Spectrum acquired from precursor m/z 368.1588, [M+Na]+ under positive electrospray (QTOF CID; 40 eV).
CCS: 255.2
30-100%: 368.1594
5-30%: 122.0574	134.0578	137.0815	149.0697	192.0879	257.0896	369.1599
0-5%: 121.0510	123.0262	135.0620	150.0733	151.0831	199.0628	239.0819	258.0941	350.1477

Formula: C18H23N3O4
Smiles: O=C(COc1ccc(N2CCCC2=O)cc1)NC1CCCCNC1=O
